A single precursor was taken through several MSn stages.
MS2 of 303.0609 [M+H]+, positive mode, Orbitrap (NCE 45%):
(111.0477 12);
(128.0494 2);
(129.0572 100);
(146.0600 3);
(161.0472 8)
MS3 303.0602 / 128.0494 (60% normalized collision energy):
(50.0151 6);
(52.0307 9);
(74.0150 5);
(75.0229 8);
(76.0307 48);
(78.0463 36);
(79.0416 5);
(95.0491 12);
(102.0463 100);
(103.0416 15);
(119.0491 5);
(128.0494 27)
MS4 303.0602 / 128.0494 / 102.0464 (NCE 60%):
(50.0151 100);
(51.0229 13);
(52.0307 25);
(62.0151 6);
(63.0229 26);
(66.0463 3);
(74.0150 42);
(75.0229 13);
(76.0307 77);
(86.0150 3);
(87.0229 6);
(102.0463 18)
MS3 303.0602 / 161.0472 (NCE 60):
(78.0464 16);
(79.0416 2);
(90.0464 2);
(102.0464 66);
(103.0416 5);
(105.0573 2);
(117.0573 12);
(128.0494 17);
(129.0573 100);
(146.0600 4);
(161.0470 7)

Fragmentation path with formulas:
C15H12FN2O2S+, minus C6H6FNO2S gives C9H6N+, minus CN gives C8H6+
Anyone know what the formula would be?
C15H11FN2O2S
Enter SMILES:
O=S(=O)(Nc1cccc(F)c1)c1ccc2ncccc2c1
